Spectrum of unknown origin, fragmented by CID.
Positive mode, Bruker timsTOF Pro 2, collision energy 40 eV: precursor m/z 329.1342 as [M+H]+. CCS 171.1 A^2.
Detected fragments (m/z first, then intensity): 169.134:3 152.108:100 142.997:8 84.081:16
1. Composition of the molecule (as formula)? C15H21FN2O3S
2. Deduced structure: CC(CC(=O)N1CCCC1CN)S(=O)(=O)c1ccc(F)cc1
